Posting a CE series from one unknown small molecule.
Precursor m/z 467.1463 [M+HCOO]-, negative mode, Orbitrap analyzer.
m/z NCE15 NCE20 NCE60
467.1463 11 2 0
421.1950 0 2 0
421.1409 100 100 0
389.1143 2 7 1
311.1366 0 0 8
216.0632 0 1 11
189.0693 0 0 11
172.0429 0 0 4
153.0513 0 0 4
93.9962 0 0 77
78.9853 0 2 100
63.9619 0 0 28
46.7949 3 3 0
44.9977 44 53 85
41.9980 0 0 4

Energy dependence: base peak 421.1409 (C18H24F3N2O4S-) at low CE -> 78.9853 (CH3O2S-) at high CE.
Formula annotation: C18H25F3N2O4S. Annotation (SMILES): COC1(CNC(=O)CCc2ccc(C(F)(F)F)cc2)CCN(S(C)(=O)=O)CC1.
